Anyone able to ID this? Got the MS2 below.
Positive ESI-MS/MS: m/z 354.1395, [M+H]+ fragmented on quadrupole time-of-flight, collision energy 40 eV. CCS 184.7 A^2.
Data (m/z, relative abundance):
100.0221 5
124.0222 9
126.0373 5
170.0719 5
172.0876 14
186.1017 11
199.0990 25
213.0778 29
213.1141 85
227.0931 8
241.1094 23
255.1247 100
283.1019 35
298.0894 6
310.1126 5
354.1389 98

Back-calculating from [M+H]+, 354.1395 - 1.0073 yields a neutral mass of 353.1322 Da.
Searched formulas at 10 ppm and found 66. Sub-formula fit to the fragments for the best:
C18H19N5OS +3.4 ppm, 100%
C17H21ClFN3O2 +4.5 ppm, 95%
C10H23N7O3S2 +5.2 ppm, 93%
C18H19N5OS accounts for m/z 124.0222 as C6H6NS+, something the runner-up C17H21ClFN3O2 cannot do.
Formula C18H19N5OS matches the most product ion signal (+3.4 ppm, 12 rings plus double bonds).
Product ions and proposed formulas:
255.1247 C14H15N4O+, loss of C4H5NS
241.1094 C13H13N4O+, loss of C5H7NS
227.0931 C12H11N4O+, loss of C6H9NS
213.1141 C12H13N4+, loss of C6H7NOS
213.0778 C11H9N4O+, loss of C7H11NS
199.0990 C11H11N4+, loss of C7H9NOS
172.0876 C10H10N3+, loss of C8H10N2OS
124.0222 C6H6NS+, loss of C12H14N4O
100.0221 C4H6NS+, loss of C14H14N4O
Annotation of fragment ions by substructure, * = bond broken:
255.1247 *C1CN(c2cc(-c3ccncc3)nc(C)n2)CCO1
227.0931 *OCCN(*)c1cc(-c2ccncc2)nc(C)n1
172.0876 *c1cc(-c2ccncc2)nc(C)n1
124.0222 *CC(*)c1nc(C)cs1
Compound: Cc1csc(C2CN(c3cc(-c4ccncc4)nc(C)n3)CCO2)n1; Formula: C18H19N5OS
